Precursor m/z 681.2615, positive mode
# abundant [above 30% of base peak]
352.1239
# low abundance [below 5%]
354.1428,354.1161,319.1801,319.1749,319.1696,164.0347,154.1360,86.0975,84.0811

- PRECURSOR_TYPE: [2M+Na]+
- Molecular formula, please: C15H18F3N3O2
- Which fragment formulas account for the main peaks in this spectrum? 84.0811 C5H10N+
- Propose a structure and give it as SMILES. CCOc1ncc(C)cc1NC(=O)N1CC2C(C1)C2C(F)(F)F
- MS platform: Bruker timsTOF Pro 2
- CE: stepped 20/40/60 eV
- Collision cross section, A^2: 253.0
